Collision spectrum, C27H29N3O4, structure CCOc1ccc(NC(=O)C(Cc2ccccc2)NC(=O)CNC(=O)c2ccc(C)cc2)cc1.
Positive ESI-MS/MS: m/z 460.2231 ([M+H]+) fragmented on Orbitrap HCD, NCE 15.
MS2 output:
120.081 | 1000 <C8H10N+>
176.071 | 39 <C10H10NO2+>
285.160 | 258 <C17H21N2O2+>
323.139 | 184 <C19H19N2O3+>
